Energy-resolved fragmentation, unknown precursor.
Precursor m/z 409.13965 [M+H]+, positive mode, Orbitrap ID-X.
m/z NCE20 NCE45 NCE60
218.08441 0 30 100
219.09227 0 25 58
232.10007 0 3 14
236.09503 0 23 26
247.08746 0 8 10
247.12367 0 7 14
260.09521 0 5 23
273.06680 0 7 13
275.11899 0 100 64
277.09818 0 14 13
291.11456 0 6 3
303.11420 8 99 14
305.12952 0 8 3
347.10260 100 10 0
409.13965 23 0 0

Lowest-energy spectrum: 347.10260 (C20H15N2O4+) on top. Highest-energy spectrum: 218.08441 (C15H10N2+) on top.
{"fragments": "347.10260 C20H15N2O4+; 303.11420 C19H15N2O2+; 277.09818 C17H13N2O2+; 275.11899 C18H15N2O+; 273.06680 C17H9N2O2+; 260.09521 C17H12N2O+; 247.12367 C17H15N2+; 247.08746 C16H11N2O+", "formula": "C22H20N2O6", "smiles": "CCC1(O)C(=O)OCc2c1cc1n(c2=O)C(OCCO)c2cc3ccccc3nc2-1"}
